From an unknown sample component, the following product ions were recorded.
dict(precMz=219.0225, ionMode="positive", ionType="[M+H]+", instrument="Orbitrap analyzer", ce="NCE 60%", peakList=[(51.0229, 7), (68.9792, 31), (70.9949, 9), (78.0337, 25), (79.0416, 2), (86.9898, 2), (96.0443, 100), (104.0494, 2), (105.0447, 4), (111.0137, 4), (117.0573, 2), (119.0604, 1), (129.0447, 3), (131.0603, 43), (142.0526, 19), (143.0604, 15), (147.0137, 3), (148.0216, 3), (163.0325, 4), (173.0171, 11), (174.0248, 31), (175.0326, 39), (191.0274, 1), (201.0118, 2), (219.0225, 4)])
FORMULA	C10H6N2O2S
SMILES	O=C(O)c1cc2c(nc3ccccn32)s1
